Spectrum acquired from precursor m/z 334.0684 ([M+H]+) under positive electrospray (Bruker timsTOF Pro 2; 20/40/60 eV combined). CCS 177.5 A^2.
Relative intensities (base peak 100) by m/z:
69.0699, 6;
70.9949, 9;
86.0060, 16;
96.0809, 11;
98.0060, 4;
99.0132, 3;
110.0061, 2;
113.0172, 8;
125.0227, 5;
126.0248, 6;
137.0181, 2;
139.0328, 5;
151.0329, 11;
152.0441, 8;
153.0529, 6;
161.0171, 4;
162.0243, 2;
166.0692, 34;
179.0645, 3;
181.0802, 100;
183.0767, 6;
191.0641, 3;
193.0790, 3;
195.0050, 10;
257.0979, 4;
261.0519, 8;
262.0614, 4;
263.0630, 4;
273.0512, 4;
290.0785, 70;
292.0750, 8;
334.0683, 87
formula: C15H15N3O2S2
smiles: O=c1oc(-c2cccs2)nn1Cc1csc(C2CCCC2)n1
